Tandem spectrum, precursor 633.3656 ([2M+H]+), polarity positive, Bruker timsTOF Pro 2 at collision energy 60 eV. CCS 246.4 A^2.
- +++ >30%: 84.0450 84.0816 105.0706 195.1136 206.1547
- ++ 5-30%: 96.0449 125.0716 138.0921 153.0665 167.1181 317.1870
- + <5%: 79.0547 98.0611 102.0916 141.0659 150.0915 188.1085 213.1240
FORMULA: C18H24N2O3
DIAGNOSTIC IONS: 84.0816 = tetrahydropyridinium (piperidine type)
SMILES: O=C1CCC(C(=O)N2CCC(OCCc3ccccc3)CC2)N1
NAME: (5R)-5-[4-(2-phenylethoxy)piperidine-1-carbonyl]pyrrolidin-2-one
